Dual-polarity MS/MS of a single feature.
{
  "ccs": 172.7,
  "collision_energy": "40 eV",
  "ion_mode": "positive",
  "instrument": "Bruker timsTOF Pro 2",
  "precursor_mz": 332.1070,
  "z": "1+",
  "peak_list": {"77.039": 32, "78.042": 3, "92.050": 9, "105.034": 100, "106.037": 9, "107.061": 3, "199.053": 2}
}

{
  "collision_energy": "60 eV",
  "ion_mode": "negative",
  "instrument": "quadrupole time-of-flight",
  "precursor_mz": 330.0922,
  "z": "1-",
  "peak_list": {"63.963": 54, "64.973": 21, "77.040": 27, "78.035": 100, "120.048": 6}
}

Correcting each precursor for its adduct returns 331.0997 from 332.1070 as [M+H]+, 331.0995 from 330.0922 as [M-H]-.
Q: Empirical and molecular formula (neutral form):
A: C16H17N3O3S
Q: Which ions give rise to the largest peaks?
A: from the [M-H]- precursor, 78.035 C5H4N-; 77.040 C6H5-; 63.963 O2S-
Q: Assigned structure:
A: O=C(c1ccccc1)N1CC(S(=O)(=O)NCc2cccnc2)C1
Q: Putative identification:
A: 1-benzoyl-N-[(pyridin-3-yl)methyl]azetidine-3-sulfonamide
